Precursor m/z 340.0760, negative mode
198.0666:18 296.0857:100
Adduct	[M-H]-
Candidate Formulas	C17H15N3O3S (-0.4 ppm), C7H19ClF2N5O4P (+0.4 ppm), C8H15F4N3O7 (-3.9 ppm); 42 CHNOPSFCl formulas within 5 ppm
Formula	C17H15N3O3S
Fragments	296.0857 C16H14N3OS-; 198.0666 C11H8N3O-
Smiles	c1cc(CNC(=O)Cc2cccs2)cc(-n2ccc(C(=O)O)n2)c1
Instrument	Orbitrap ID-X
Collision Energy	20% (normalized)
